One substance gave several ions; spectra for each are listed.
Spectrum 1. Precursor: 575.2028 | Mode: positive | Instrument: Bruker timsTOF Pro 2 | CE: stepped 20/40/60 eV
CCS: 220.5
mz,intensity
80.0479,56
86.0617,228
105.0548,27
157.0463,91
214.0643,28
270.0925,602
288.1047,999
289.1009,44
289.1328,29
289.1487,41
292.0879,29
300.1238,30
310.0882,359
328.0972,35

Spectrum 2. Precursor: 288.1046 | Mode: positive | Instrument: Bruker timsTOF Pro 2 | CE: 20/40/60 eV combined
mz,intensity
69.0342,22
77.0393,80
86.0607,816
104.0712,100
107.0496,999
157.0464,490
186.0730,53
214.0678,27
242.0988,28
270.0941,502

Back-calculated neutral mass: 287.0978 from 575.2028 as [2M+H]+, 287.0973 from 288.1046 as [M+H]+.
Q: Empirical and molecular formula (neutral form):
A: C13H15F2NO4
Q: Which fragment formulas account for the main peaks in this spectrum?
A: from the [M+H]+ precursor, 270.0941 C13H14F2NO3+; 157.0464 C8H7F2O+; 107.0496 C7H7O+; 104.0712 C4H10NO2+; 86.0607 C4H8NO+
Q: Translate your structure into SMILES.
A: C(NC(=O)Cc1ccc(OC(F)F)cc1)C(C)C(=O)O
